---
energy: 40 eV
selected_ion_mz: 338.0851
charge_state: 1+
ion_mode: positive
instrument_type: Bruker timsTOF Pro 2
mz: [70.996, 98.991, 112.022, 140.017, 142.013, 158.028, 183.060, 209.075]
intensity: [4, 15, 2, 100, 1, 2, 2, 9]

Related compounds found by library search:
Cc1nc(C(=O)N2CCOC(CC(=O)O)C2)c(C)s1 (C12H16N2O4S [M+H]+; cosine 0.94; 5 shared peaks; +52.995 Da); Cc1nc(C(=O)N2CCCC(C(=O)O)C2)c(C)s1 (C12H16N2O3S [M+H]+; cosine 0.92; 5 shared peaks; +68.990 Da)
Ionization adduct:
[M+H]+
Formulas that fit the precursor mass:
C13H14F3NO6 (+1.5 ppm), C9H13F2N7O3S (+2.8 ppm), C14H16ClN5OS (+4.2 ppm), C10H18F3NO6S (-8.5 ppm); 87 CHNOPSFCl formulas within 10 ppm
Molecular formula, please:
C14H16ClN5OS
Output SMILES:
Cc1nc(C(=O)N2CCN(c3ncncc3Cl)CC2)c(C)s1
